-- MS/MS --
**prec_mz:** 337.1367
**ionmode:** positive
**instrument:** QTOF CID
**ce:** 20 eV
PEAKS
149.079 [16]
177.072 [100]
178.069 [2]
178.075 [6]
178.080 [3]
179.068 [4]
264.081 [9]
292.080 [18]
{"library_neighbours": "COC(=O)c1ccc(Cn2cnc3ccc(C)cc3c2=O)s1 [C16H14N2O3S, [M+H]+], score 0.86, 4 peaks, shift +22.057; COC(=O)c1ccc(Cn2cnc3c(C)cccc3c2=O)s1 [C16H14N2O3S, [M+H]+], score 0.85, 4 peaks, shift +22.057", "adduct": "[M+H]+", "formula": "C17H21FN2O2S", "rdbe": "8", "smiles": "CN(C)C(=O)C1CSCN1C(=O)C1(Cc2ccccc2F)CC1"}
